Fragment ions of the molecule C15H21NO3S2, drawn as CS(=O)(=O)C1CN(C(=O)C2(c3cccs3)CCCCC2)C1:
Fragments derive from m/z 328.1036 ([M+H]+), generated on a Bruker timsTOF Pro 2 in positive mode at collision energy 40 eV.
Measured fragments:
81.0708 (9)  97.0112 (100)  123.0271 (5)  165.0738 (35)  215.9850 (4)
